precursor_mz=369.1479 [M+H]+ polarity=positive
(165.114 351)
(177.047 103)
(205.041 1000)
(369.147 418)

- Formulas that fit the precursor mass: C18H17FN6O2 (+2.5 ppm), C18H20N6OS (-3.5 ppm), C15H27ClFN2O3P (-7.0 ppm), C20H20N2O5 (+9.2 ppm); 99 CHNOPSFCl formulas within 10 ppm
- Predicted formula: C18H17FN6O2
- Assign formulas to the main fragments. 205.041 C10H6FN2O2+, 177.047 C9H6FN2O+, 165.114 C8H13N4+
- SMILES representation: c1cc(F)c2c(=O)n(CC(=O)N3CCN(c4ncccn4)CC3)cnc2c1
- MS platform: Bruker timsTOF Pro 2
- Which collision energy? 20 eV
- Collision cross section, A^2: 176.3
